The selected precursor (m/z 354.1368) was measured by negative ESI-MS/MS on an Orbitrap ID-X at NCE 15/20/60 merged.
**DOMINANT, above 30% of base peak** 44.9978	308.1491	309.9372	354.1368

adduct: [M+Cl]-
formula: C20H21N3O
